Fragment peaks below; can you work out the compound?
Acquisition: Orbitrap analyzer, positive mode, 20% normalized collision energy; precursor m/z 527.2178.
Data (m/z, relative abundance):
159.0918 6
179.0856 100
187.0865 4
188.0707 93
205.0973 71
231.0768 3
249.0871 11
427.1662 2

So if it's [M+H]+, the molecule itself is 527.2178 - 1.0073 = 526.2105 Da.
Candidate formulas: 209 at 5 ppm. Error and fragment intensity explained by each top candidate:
C22H32FN6O6P 0.0 ppm, 100%
C31H30N2O6 +0.3 ppm, 100%
C23H32ClFN6O5 -0.3 ppm, 99%
C20H34F3N6O3PS +0.5 ppm, 66%
C29H32F2N2O3S +0.7 ppm, 100%
Coverage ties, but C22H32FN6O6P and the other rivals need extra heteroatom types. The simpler C31H30N2O6 is right (+0.3 ppm; RDBE 18).
So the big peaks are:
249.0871 C12H13N2O4+, loss of C19H18O2
205.0973 C11H13N2O2+, loss of C20H18O4
188.0707 C11H10NO2+, loss of C20H21NO4
179.0856 C14H11+, loss of C17H20N2O6
159.0918 C10H11N2+, loss of C21H20O6; tryptophan immonium
Substructure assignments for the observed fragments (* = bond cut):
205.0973 *NC(Cc1cn(*)c2ccccc12)C(=O)O
188.0707 *C(Cc1cn(*)c2ccccc12)C(=O)O
179.0856 *CC1c2ccccc2-c2ccccc21
Name: Fmoc-D-Trp(Boc)-OH; Formula: C31H30N2O6; SMILES: CC(C)(C)OC(=O)n1cc(CC(NC(=O)OCC2c3ccccc3-c3ccccc32)C(=O)O)c2ccccc21
